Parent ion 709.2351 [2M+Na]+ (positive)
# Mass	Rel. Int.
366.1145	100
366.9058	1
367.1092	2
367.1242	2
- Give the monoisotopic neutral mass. 343.1242
- State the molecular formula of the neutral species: C19H21NO3S
- Precursor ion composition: C38H42N2NaO6S2+
- Major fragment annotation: 366.1145 C19H21NNaO3S+
- MS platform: Bruker timsTOF Pro 2
- Energy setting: 40 eV
- Collision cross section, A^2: 269.0
